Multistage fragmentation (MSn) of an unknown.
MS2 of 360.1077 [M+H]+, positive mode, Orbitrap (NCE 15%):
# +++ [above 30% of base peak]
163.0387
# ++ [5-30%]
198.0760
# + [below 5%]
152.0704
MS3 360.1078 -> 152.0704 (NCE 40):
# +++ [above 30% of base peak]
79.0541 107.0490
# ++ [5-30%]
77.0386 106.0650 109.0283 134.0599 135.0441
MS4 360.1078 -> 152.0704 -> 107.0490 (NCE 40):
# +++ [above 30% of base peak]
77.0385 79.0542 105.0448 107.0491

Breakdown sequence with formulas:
C18H18NO7+ -(C10H8O5)-> C8H10NO2+ -(CH3NO)-> C7H7O+
Molecular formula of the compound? C18H17NO7. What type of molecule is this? Amino acids, peptides, and analogues. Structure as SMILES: C(=O)(C=Cc1ccc(O)c(O)c1)NC(Cc1ccc(O)c(O)c1)C(=O)O. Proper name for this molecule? trans-Clovamide.
